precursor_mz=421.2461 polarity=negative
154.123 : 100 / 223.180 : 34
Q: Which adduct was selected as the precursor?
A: [M+HCOO]-
Q: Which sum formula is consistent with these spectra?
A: C20H32N4O3
Q: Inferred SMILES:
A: C1CCC(CCC(=O)N2CCN(C(=O)NCc3cnc(CC)o3)CC2)CC1
Q: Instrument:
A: Bruker timsTOF Pro 2
Q: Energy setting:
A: 60 eV
Q: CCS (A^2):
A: 227.4
